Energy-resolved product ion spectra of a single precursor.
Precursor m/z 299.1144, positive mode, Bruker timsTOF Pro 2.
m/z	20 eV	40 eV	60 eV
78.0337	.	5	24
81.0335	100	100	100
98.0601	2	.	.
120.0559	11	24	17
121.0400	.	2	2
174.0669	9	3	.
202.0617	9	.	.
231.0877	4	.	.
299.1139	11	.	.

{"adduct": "[M+H]+", "formula": "C15H14N4O3", "name": "N-[(furan-2-yl)methyl]-3-[3-(pyridin-2-yl)-1,2,4-oxadiazol-5-yl]propanamide", "smiles": "O=C(CCc1nc(-c2ccccn2)no1)NCc1ccco1"}
